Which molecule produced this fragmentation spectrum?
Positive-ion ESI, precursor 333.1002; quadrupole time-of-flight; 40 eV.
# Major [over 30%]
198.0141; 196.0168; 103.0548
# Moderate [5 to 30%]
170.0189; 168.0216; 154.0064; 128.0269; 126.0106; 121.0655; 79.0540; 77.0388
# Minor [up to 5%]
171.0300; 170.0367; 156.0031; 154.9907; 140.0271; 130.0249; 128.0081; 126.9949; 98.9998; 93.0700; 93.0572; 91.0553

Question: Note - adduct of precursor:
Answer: [M+H]+
Question: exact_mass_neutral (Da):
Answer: 332.0928
Question: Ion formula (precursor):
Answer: C17H18ClN2O3+
Question: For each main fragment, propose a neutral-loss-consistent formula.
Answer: 196.0168 C9H7ClNO2+; 168.0216 C8H7ClNO+; 103.0548 C8H7+
Question: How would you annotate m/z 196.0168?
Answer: C9H7ClNO2+
Question: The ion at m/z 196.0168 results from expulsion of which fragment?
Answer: C8H11NO
Question: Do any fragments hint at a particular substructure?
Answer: 91.0553 = benzyl/tropylium; 77.0388 = phenyl
Question: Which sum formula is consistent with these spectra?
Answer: C17H17ClN2O3
Question: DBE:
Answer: 10
Question: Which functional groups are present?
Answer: amide, alcohol, benzene ring, aryl chloride
Question: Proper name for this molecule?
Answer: 2-chloro-5-acetamido-N-(2-hydroxy-1-phenylethyl)benzamide
Question: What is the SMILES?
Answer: CC(=O)Nc1ccc(Cl)c(C(=O)NC(CO)c2ccccc2)c1
